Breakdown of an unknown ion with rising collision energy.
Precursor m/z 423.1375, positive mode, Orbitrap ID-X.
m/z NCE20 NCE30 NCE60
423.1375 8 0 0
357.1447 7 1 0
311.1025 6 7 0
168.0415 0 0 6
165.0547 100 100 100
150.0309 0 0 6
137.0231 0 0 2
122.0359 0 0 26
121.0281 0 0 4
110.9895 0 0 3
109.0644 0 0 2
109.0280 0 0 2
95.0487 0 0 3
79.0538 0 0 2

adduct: [M+H]+
fragments: 165.0547 C9H9O3+, 122.0359 C7H6O2+
formula: C23H22N2O4S
smiles: COc1cccc(C(=O)Nc2ccc3c(c2)N(C(=O)c2cccs2)CCC3)c1OC
